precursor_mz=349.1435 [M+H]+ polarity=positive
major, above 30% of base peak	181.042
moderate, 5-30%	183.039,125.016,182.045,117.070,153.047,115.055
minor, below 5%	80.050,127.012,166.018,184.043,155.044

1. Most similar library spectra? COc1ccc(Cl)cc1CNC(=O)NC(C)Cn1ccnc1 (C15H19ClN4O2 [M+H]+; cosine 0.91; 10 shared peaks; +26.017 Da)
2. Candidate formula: C17H21ClN4O2
3. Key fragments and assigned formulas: 181.042 C10H10ClO+, 125.016 C7H6Cl+, 117.070 C9H9+
4. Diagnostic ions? 125.016 = chlorobenzyl
5. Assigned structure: COC1CN(C(=O)c2ccc(C(C)C)c(Cl)c2)CC1c1c[nH]nn1
6. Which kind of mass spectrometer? Bruker timsTOF Pro 2
7. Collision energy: 40 eV
8. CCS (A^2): 186.0
